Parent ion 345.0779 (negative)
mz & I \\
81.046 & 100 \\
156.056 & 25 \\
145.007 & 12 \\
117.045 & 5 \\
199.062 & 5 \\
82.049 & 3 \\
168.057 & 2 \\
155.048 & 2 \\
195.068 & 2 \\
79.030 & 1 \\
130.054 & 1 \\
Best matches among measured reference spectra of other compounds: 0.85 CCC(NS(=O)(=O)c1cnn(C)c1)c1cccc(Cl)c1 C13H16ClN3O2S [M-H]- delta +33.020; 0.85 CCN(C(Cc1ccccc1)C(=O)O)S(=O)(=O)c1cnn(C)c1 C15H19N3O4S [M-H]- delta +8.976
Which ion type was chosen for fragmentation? [M-H]-
Monoisotopic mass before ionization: 346.0848
Formulas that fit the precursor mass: C14H14N6O3S (+1.1 ppm), C9H14F4N6O2S (+4.8 ppm), C12H16F5N2O2P (-5.1 ppm), C8H14ClF3N8O2 (-8.3 ppm); 107 CHNOPSFCl formulas within 10 ppm
What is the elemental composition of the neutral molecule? C14H14N6O3S
Identity: 1-[2-(1-methyl-1H-pyrazole-4-sulfonamido)phenyl]-1H-pyrazole-3-carboxamide
SMILES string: Cn1cc(S(=O)(=O)Nc2ccccc2-n2ccc(C(N)=O)n2)cn1
Which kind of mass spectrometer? Bruker timsTOF Pro 2
Energy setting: 60 eV
Collision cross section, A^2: 179.1
